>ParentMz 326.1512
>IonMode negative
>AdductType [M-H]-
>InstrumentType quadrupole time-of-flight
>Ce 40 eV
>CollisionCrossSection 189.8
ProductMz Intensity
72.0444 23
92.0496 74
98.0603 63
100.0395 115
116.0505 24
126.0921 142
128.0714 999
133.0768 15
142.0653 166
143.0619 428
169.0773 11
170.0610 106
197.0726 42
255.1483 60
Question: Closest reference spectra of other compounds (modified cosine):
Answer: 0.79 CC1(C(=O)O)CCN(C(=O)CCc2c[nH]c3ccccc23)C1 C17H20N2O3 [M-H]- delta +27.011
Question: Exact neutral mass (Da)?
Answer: 327.1583
Question: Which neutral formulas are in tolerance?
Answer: C18H21N3O3 (+0.6 ppm), C14H25F3NO2P (+3.0 ppm), C15H25N3O3S (-9.7 ppm); 37 CHNOPSFCl formulas within 10 ppm
Question: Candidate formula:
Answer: C18H21N3O3
Question: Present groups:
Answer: carboxylic acid, amide, benzene ring, pyrazole
Question: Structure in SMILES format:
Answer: O=C(O)CN(C(=O)CCc1cnn(-c2ccccc2)c1)C1CCC1
Question: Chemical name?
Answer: 2-[N-cyclobutyl-3-(1-phenyl-1H-pyrazol-4-yl)propanamido]acetic acid
